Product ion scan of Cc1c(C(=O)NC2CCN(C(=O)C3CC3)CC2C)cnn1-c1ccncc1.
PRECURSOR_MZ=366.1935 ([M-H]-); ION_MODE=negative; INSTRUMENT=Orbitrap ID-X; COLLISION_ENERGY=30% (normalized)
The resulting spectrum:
64.0190	0.82
93.0457	0.89
158.0725	1.00
366.1949	0.27
